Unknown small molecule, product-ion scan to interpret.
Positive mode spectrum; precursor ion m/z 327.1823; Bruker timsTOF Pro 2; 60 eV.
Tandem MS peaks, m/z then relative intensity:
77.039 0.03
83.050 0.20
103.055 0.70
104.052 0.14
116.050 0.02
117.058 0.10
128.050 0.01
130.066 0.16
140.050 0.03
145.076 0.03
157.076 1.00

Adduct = [M+H]+
Formula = C18H22N4O2
Smiles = CC1CC1C(=O)NCCC(=O)NCc1ncc(-c2ccccc2)[nH]1
